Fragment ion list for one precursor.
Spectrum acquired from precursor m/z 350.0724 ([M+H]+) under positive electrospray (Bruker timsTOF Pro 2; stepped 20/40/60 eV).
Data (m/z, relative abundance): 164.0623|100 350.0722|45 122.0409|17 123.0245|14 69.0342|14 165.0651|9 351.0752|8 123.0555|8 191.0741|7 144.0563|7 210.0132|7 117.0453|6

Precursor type [M+H]+; M(neutral) = 350.0724 - 1.0073 = 349.0651 Da.
Within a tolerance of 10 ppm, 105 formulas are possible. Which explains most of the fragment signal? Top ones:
C12H6F3N9O +1.1 ppm, 96%
C14H12FN5O3S +1.8 ppm, 96%
C9H7F4N9O2 -2.2 ppm, 96%
Same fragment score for C14H12FN5O3S and C12H6F3N9O; reported formula C14H12FN5O3S (error +1.8 ppm, RDBE 11).
Explained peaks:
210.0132 C8H5FN3OS+, loss of C6H8N2O2
164.0623 C8H7FN3+, loss of C6H6N2O3S
123.0555 C6H7N2O+, loss of C8H6FN3O2S
Which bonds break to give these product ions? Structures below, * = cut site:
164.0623 *c1nnc(-c2ccccc2F)[nH]1
123.0555 *Cc1noc(C2CC2)n1
This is 5-cyclopropyl-3-({[5-(2-fluorophenyl)-4H-1,2,4-triazol-3-yl]sulfonyl}methyl)-1,2,4-oxadiazole (C14H12FN5O3S): O=S(=O)(Cc1noc(C2CC2)n1)c1nnc(-c2ccccc2F)[nH]1
